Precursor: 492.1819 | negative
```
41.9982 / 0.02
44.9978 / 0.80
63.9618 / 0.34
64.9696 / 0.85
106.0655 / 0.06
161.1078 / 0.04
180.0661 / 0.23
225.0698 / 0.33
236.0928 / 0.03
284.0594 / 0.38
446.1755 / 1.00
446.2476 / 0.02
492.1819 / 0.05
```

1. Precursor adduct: [M+HCOO]-
2. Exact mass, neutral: 447.1828
3. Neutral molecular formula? C22H29N3O5S
4. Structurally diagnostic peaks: 41.9982 = cyanate
5. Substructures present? amide; methoxy; aniline nitrogen; sulfonamide; benzene ring; piperazine
6. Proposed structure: COc1cc(OC)cc(C(=O)NCCCS(=O)(=O)N2CCN(c3ccccc3)CC2)c1
7. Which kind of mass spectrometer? Orbitrap ID-X
8. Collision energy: stepped or merged NCE 15/20/60
